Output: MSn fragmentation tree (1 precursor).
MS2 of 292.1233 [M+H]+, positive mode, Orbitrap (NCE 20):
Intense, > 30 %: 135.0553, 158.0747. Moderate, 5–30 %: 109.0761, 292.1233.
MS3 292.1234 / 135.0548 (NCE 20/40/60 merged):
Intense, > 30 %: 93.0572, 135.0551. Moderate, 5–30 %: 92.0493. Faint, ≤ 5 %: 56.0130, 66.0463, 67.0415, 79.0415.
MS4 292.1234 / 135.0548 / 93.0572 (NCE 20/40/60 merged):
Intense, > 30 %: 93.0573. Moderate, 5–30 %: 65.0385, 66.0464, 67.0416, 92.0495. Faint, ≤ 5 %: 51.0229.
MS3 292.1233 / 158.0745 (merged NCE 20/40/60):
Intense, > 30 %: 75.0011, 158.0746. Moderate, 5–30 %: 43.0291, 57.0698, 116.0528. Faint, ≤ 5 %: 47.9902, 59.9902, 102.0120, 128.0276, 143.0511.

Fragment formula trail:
C13H18N5OS+, minus C6H11N3S gives C7H7N2O+, minus CNO gives C6H7N+
C13H18N5OS+, minus C7H6N2O gives C6H12N3S+
FORMULA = C13H17N5OS
SMILES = CC(C)(C)c1nsc(NC(=O)NCc2cccnc2)n1
